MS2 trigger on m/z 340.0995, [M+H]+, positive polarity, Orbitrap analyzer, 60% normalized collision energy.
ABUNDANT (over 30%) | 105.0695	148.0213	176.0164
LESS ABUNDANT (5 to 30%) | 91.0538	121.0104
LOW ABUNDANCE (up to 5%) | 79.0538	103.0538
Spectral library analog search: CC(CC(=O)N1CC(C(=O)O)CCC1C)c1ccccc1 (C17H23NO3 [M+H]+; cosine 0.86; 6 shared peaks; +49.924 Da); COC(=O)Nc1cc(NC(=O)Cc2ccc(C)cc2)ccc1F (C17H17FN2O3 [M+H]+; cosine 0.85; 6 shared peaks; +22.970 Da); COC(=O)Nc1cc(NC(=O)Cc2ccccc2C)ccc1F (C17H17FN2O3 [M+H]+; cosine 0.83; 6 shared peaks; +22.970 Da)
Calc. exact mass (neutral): 339.0929
Deduce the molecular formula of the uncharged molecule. C19H17NO3S
Class-specific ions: 91.0538 = benzyl/tropylium
Annotated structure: COC(=O)c1sc2ccccc2c1NC(=O)CCc1ccccc1
